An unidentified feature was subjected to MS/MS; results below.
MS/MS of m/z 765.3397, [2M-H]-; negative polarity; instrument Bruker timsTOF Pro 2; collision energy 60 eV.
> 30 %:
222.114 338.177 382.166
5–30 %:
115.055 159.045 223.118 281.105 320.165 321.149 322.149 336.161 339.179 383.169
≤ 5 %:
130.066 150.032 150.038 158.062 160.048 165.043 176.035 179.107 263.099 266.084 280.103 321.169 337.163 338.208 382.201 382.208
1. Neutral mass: 383.1733
2. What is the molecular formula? C22H25NO5
3. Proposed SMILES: COc1cc(C(=O)NC2(C(=O)O)Cc3ccccc3C2)ccc1OCC(C)C
